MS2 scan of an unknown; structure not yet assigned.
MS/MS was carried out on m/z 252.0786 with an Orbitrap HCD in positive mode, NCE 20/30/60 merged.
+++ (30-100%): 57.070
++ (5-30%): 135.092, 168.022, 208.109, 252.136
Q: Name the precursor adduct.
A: [M+H-H2O]+
Q: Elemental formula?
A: C13H16ClNO3
Q: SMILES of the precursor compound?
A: CC(C)(C)C(=O)NCc1ccc(Cl)c(C(=O)O)c1
